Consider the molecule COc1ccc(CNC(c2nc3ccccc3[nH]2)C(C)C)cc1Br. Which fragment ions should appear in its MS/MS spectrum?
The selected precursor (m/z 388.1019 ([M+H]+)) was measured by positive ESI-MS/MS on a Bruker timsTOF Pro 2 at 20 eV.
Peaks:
119.0608:61 173.1081:77 198.9758:100 270.0487:43 317.0281:3 371.0752:19 388.1018:30
Collision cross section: 176.8
